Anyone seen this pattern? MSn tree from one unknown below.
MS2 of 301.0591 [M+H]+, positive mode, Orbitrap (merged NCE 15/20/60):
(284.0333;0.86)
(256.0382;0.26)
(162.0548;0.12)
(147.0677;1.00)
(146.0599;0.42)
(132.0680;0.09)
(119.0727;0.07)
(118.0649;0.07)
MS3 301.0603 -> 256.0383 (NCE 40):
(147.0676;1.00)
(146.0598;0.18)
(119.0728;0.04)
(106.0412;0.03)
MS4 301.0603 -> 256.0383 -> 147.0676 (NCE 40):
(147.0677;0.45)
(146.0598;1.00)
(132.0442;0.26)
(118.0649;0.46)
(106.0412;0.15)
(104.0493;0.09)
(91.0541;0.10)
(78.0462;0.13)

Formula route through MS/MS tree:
C10H13N4O5S+ -(CH3NO)-> C9H10N3O4S+ -(HN2O3S)-> C9H9NO+
Give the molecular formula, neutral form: C10H12N4O5S. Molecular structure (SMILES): Oc1cc2c(cc1N=NC(N)=O)CC(S(=O)(=O)O)N2C. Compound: Carbazochrome sulfonic acid.
